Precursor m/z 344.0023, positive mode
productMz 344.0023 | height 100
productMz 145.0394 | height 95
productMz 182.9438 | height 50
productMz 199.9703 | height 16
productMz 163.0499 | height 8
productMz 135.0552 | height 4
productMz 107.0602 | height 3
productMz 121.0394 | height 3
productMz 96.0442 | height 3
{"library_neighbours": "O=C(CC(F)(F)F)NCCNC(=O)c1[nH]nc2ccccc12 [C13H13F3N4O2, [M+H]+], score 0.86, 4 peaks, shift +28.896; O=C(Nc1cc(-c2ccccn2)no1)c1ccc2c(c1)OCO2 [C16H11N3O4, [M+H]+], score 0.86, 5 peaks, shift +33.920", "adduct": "[M+H]+", "formula": "C15H10BrN3O2", "fragments": "199.9703 C7H7BrNO+; 182.9438 C7H4BrO+; 145.0394 C8H5N2O+", "name": "2-BROMO-N-[3-(PYRIDIN-2-YL)-1,2-OXAZOL-5-YL]BENZAMIDE", "smiles": "O=C(Nc1cc(-c2ccccn2)no1)c1ccccc1Br", "instrument": "Orbitrap ID-X", "collision_energy": "20% (normalized)"}
